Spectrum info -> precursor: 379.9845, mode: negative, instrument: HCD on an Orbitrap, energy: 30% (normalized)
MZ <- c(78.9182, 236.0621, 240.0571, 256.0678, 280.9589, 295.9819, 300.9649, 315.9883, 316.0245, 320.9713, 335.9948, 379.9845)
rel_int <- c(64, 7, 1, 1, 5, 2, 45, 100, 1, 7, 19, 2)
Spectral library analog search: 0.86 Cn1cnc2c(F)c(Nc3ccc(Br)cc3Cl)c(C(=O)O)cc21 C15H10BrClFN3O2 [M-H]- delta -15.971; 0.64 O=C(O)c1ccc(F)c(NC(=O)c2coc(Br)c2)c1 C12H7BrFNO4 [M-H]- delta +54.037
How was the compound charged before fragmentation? [M-H]-
Calc. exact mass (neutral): 380.9924
From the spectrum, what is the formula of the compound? C15H10BrF2N3O2
Major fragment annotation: 335.9948 C14H9BrF2N3-, 315.9883 C14H8BrFN3-, 236.0621 C14H7FN3-, 78.9182 Br-
What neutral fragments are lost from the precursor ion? CO2 (carbon dioxide) to 335.9948
Canonical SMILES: Cn1cnc2c(F)c(Nc3ccc(Br)cc3F)c(C(=O)O)cc21
